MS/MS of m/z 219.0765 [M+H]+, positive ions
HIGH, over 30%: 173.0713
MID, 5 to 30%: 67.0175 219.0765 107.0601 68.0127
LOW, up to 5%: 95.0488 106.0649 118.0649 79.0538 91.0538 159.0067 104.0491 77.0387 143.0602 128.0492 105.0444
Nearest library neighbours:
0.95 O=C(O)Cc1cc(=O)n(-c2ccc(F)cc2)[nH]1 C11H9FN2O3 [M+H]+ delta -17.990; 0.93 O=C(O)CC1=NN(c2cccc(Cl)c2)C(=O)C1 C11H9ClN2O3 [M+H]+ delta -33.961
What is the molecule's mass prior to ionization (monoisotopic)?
218.0691
What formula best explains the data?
C11H10N2O3
Fragmentation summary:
173.0713 C10H9N2O+, 118.0649 C8H8N+, 106.0649 C7H8N+, 79.0538 C6H7+, 68.0127 C3H2NO+, 67.0175 C4H3O+
What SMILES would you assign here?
c1ccccc1N1N=C(CC(=O)O)CC1=O
Instrument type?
Orbitrap ID-X
Which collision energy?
merged NCE 20/30/60
